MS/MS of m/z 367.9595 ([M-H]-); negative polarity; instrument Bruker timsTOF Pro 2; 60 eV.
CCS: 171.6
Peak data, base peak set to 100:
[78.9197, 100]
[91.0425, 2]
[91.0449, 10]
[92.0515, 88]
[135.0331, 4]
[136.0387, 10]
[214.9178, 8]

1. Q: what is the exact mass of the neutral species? 368.9670
2. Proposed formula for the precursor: C14H11BrNO4S-
3. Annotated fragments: 214.9178 C7H4BrOS-, 136.0387 C7H6NO2-, 135.0331 C7H5NO2-, 92.0515 C6H6N-, 78.9197 Br-
4. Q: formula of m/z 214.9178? C7H4BrOS-
5. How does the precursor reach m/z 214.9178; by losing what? C7H7NO3
6. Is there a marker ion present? 78.9197 = bromide
7. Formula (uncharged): C14H12BrNO4S
8. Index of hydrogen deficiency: 9
9. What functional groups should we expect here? carboxylic acid, aniline nitrogen, sulfonamide, benzene ring, aryl bromide
10. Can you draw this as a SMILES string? Cc1ccc(Br)cc1S(=O)(=O)Nc1ccc(C(=O)O)cc1
